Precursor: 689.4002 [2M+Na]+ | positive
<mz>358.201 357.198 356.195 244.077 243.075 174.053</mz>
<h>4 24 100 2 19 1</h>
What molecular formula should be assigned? C18H27N3O3. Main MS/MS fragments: 356.195 C18H27N3NaO3+; 243.075 C11H12N2NaO3+. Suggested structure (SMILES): CC(=O)Nc1cccc(OCCNC(=O)N(C)C2CCCCC2)c1. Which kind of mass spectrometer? Bruker timsTOF Pro 2. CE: 20/40/60 eV combined. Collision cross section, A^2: 252.8.
